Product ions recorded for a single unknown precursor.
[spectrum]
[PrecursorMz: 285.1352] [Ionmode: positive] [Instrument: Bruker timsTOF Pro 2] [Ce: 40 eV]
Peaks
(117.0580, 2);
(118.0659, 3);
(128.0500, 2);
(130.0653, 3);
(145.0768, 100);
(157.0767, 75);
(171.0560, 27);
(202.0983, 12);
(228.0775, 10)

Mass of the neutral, [M+H]+ basis: 285.1352 - 1.0073 = 284.1279 Da
25 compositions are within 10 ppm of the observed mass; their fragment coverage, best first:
C15H16N4O2 +2.1 ppm, 100%
C8H13FN10O +7.5 ppm, 96%
C7H18ClFN8O +1.1 ppm, 67%
C10H17ClN8 +5.1 ppm, 67%
Going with C15H16N4O2 here - most fragments fit it, +2.1 ppm off, RDBE 10.
My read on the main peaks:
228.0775 C12H10N3O2+, loss of C3H7N
202.0983 C11H12N3O+, loss of C4H5NO
171.0560 C10H7N2O+, loss of C5H10N2O
157.0767 C10H9N2+, loss of C5H8N2O2
145.0768 C9H9N2+, loss of C6H8N2O2
Portions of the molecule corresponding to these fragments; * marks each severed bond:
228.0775 *C(=O)NCC(=O)Nc1cnc2ccccc2c1
202.0983 *NCC(=O)Nc1cnc2ccccc2c1
171.0560 *C(=O)Nc1cnc2ccccc2c1
145.0768 *Nc1cnc2ccccc2c1
Annotation: O=C(CNC(=O)NC1CC1)Nc1cnc2ccccc2c1, C15H16N4O2
